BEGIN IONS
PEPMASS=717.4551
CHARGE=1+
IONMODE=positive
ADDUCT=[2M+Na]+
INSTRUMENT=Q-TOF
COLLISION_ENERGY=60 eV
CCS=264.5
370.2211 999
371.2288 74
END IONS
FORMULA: C18H29N5O2
PRECURSOR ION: C36H58N10NaO4+
